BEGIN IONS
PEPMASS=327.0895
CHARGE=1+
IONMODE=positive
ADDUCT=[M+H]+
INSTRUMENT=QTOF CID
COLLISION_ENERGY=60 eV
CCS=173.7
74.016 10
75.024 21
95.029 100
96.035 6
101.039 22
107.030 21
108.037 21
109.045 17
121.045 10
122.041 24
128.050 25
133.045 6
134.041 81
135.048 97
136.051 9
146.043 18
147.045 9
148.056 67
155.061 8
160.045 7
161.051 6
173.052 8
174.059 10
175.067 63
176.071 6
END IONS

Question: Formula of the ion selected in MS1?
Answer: C16H12FN4O3+
Question: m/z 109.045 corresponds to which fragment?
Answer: C7H6F+
Question: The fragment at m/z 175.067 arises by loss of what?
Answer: C6H4N2O3
Question: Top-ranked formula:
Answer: C16H11FN4O3
Question: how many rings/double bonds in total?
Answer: 13
Question: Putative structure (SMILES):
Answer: O=c1oc(-c2ccco2)nn1Cc1ccn(-c2cccc(F)c2)n1
